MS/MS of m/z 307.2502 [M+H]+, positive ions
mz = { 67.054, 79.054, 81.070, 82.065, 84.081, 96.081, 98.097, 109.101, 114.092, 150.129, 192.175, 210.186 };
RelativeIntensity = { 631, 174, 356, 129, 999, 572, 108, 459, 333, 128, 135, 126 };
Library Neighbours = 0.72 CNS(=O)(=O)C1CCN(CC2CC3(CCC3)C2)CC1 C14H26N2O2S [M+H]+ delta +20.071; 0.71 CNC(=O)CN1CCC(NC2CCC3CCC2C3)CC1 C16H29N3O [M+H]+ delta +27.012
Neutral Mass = 306.2420
Candidate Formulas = C14H31FN4O2 (-0.6 ppm), C17H30N4O (+3.1 ppm), C16H34O5 (+7.5 ppm), C10H27FN10 (+8.2 ppm); 7 CHNOPSFCl formulas within 10 ppm
Formula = C17H30N4O
Fragments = 109.101 C8H13+, 96.081 C6H10N+, 84.081 C5H10N+, 81.070 C6H9+, 67.054 C5H7+
Diagnostic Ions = 84.081 = tetrahydropyridinium (piperidine type)
Smiles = Cc1nc(C)n(C2CCCN(CC3(O)CCC(C)CC3)C2)n1
Instrument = Bruker timsTOF Pro 2
Collision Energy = 60 eV
Ccs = 173.9
